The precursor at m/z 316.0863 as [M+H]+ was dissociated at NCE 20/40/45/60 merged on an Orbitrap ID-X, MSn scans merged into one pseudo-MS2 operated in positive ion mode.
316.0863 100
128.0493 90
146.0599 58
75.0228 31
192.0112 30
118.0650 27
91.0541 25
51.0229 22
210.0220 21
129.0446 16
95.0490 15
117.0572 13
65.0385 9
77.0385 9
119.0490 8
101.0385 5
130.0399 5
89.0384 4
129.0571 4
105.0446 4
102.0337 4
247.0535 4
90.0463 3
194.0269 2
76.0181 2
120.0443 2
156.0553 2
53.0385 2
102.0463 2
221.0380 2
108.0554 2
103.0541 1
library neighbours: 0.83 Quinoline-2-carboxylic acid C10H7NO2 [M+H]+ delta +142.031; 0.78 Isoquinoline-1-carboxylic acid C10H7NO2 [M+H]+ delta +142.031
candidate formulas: C14H13N5O2S (+0.1 ppm), C9H8F3N9O (-4.3 ppm), C16H14ClN3O2 (+5.0 ppm); 27 CHNOPSFCl formulas within 5 ppm
formula: C14H13N5O2S
precursor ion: C14H14N5O2S+
fragments: 192.0112 C9H6NO2S+; 128.0493 C9H6N+; 77.0385 C6H5+
diagnostic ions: 77.0385 = phenyl
smiles: O=S(=O)(c1cccc2cccnc12)N1CC(n2nccn2)C1
